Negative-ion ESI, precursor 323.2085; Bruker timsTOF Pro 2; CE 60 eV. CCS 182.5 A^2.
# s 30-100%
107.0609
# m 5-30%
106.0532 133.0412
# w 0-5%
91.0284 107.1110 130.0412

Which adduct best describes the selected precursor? [M+HCOO]-. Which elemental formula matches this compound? C15H26N4O. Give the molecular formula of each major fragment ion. 133.0412 C7H5N2O-, 130.0412 C7H4N3-, 107.0609 C6H7N2-. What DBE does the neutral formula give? 5. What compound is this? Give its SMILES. c1(C2CC2C(=O)NC(CC(C)C)CN(C)C)c[nH]cn1.
